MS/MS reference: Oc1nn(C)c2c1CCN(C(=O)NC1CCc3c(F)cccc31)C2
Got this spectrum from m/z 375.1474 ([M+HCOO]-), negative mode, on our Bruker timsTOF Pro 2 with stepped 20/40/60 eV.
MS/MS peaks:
peaks <- data.frame(productMz = c(329.1415, 307.1209, 210.0676, 152.0824, 148.0553, 123.0567, 108.0330),
  i = c(100.0, 23.1, 14.0, 12.1, 5.3, 2.1, 3.5))
Collision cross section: 253.1
